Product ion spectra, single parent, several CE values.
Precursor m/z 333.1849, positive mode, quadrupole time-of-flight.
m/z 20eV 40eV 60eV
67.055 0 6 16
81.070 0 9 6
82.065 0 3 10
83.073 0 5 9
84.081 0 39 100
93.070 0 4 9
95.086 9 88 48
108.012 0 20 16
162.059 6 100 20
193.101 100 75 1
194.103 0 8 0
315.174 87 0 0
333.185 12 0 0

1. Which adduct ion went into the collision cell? [M+H]+
2. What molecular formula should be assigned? C15H28N2O4S
3. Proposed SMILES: CN(C(=O)CC1(O)CCCCC1)C1CCN(S(C)(=O)=O)CC1
4. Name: 2-(1-hydroxycyclohexyl)-N-(1-methanesulfonylpiperidin-4-yl)-N-methylacetamide
